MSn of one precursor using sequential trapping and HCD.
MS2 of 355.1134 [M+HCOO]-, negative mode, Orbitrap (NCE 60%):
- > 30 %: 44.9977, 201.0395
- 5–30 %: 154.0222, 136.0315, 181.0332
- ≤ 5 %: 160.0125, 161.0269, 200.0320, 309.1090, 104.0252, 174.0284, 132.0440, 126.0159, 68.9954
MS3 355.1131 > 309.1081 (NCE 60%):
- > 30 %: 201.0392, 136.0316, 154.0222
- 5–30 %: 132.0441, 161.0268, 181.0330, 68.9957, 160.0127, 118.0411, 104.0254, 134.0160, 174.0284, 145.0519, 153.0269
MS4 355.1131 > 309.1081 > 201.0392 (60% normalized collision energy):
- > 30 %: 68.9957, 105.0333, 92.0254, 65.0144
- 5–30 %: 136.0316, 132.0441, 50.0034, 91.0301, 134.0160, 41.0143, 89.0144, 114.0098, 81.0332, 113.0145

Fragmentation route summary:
C14H14F3N6O2- -(CH2O2)-> C13H12F3N6- -(C6H8N2)-> C7H4F3N4-
- Provide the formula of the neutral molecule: C13H13F3N6
- Translate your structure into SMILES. Cn1cc(CCNc2nccn3nc(C(F)(F)F)cc23)cn1
